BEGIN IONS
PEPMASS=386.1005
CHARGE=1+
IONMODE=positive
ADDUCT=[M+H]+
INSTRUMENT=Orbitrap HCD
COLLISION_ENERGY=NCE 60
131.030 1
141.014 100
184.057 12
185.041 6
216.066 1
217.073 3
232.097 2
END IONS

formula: C18H15F4NO4
smiles: O(CCOCCNC(=O)c1ccc(F)c(F)c1)C(=O)c1ccc(F)c(F)c1
